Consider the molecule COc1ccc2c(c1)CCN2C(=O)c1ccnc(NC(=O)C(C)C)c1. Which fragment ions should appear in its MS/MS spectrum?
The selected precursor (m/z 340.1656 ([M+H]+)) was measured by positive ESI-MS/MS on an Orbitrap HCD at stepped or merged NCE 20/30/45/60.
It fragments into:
94.0524 (88)
105.0333 (17)
121.0394 (30)
126.0425 (23)
134.0602 (35)
148.0757 (44)
149.0834 (61)
253.0969 (14)
270.1237 (100)
271.1073 (17)
322.1553 (14)
340.1651 (95)
